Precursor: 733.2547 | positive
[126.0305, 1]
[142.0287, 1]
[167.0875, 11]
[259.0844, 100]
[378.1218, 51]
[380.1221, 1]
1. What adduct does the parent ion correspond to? [2M+Na]+
2. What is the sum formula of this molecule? C22H17N3O2
3. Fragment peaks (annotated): 378.1218 C22H17N3NaO2+
4. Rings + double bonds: 16
5. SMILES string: O=C(Nc1nonc1-c1ccccc1)C(c1ccccc1)c1ccccc1
6. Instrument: Bruker timsTOF Pro 2
7. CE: 60 eV
8. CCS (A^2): 275.9
